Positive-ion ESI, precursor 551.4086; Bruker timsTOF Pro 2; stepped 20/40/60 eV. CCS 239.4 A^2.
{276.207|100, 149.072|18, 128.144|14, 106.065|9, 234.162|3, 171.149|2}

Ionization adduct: [2M+H]+
Exact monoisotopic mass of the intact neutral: 275.1998
Anyone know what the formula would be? C16H25N3O
Structure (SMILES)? CC(C)N(CC1CCC1)C(=O)NCCc1cccnc1
